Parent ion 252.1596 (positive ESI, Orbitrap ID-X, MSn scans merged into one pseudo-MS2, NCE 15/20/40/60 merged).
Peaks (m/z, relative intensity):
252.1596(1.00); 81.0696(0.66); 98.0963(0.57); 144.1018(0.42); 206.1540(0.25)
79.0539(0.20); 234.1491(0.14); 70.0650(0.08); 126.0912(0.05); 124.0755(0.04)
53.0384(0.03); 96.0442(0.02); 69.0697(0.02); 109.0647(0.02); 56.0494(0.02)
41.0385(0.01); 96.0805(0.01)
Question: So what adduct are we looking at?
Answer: [M+H]+
Question: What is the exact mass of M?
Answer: 251.1521
Question: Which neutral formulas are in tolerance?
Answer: C14H21NO3 (+0.7 ppm), C12H23F2NS (+1.6 ppm), C11H22FNO4 (-3.8 ppm), C9H22ClN5O (+4.1 ppm), C8H22N5O2P (+4.8 ppm); 6 CHNOPSFCl formulas within 5 ppm
Question: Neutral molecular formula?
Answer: C14H21NO3
Question: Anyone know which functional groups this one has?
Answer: carboxylic acid; amide; piperidine
Question: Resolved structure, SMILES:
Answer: CC1(C(=O)O)CCCN(C(=O)C2CC=CCC2)C1
Question: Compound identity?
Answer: 1-(cyclohex-3-ene-1-carbonyl)-3-methylpiperidine-3-carboxylic acid
